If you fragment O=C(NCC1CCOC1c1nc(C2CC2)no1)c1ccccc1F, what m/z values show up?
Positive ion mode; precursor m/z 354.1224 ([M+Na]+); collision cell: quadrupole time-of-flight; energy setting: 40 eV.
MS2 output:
ABUNDANT [30-100%]: 149.082	206.049	354.123
LESS ABUNDANT [5-30%]: 134.072	201.114	326.092	161.083	187.098	166.017	173.083	189.114	164.002	133.074	204.033	148.078	175.098
